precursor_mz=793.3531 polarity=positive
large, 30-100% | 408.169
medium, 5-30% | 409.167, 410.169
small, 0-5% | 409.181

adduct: [2M+Na]+
formula: C21H24FN3O3
precursor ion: C42H48F2N6NaO6+
fragments: 408.169 C21H24FN3NaO3+
instrument: Bruker timsTOF Pro 2
collision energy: 20 eV
ccs: 286.8
